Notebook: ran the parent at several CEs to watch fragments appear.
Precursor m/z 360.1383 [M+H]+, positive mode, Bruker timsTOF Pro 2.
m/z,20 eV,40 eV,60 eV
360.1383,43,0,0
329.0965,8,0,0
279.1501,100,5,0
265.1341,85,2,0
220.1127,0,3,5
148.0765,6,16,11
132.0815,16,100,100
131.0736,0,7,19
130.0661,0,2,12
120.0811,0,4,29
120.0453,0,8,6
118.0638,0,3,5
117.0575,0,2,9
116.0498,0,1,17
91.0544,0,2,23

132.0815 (C9H10N+) becomes the base peak at high energy, while 279.1501 (C18H19N2O+) holds that role at low energy.
Formula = C18H21N3O3S
Name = N-methyl-4-[(7-sulfamoyl-1,2,3,4-tetrahydroquinolin-1-yl)methyl]benzamide
Smiles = CNC(=O)c1ccc(CN2CCCc3ccc(S(N)(=O)=O)cc32)cc1
